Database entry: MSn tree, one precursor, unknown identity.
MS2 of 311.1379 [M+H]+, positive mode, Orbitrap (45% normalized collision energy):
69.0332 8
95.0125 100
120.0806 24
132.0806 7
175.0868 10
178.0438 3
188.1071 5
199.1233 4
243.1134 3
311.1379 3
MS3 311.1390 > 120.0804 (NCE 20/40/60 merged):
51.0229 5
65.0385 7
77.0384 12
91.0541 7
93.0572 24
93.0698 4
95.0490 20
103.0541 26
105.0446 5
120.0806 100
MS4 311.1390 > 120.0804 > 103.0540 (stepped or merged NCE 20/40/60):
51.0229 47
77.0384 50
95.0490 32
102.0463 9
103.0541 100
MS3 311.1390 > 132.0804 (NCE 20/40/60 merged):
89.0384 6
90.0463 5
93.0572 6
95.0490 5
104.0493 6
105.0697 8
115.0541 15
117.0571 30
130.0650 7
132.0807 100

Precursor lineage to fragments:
C18H19N2O3+ -(C10H9NO3)-> C8H10N+ -(H3N)-> C8H7+
C18H19N2O3+ -(C9H9NO3)-> C9H10N+
{"formula": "C18H18N2O3", "smiles": "c12cc(NC(=O)C3CC3)ccc1CCN(C(=O)c1ccco1)C2"}
